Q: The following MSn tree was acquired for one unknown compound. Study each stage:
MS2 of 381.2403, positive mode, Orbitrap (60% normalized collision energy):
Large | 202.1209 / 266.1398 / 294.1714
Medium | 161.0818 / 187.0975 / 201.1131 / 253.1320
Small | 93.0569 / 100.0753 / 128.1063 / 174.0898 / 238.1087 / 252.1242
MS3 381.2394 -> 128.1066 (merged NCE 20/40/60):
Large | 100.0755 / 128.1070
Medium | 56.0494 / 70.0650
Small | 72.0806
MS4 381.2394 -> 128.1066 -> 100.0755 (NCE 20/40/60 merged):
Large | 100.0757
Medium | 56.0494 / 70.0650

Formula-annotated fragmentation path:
C21H29N6O+ -(C14H15N5)-> C7H14NO+ -(C2H4)-> C5H10NO+
{"adduct": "[M+H]+", "formula": "C21H28N6O", "smiles": "Cc1c(C)n(Cc2ccncc2)c2ncnc(NCCCN3CCOCC3)c12", "name": "5,6-dimethyl-N-[3-(morpholin-4-yl)propyl]-7-(pyridin-4-ylmethyl)-7H-pyrrolo[2,3-d]pyrimidin-4-amine"}
